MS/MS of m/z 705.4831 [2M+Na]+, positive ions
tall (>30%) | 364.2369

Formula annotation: C21H31N3O. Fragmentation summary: 364.2369 C21H31N3NaO+. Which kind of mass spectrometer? Bruker timsTOF Pro 2. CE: 20 eV. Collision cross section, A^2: 255.6.
